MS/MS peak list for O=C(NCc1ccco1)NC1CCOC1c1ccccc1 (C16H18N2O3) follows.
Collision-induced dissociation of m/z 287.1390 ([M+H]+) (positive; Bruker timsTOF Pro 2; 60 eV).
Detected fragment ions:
mz,intensity
91.0546,999
128.0623,563
115.0550,453
81.0339,442
129.0702,293
117.0704,269
127.0545,239
130.0674,137
77.0390,135
104.0501,126
103.0547,106
117.0572,97
